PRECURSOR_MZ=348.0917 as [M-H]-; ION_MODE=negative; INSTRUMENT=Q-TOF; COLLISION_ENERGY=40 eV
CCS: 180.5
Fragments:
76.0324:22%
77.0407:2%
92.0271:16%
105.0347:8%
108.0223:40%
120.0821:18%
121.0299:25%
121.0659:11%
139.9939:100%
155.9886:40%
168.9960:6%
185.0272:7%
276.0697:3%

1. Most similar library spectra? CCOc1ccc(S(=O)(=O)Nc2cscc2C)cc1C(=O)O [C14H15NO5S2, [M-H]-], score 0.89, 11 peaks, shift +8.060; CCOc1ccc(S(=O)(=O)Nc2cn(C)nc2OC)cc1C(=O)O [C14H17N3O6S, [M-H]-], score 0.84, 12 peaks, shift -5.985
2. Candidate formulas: C17H19NO5S (+1.7 ppm), C18H21ClNO2P (-2.5 ppm), C16H22Cl2FNO2 (-6.3 ppm); 86 CHNOPSFCl formulas within 10 ppm
3. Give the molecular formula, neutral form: C17H19NO5S
4. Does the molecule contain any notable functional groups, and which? carboxylic acid; aniline nitrogen; sulfonamide; benzene ring
5. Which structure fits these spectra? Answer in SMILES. CCOc1ccc(S(=O)(=O)N(C)c2ccc(C)cc2)cc1C(=O)O
6. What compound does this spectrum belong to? 2-ethoxy-5-[methyl(4-methylphenyl)sulfamoyl]benzoic acid
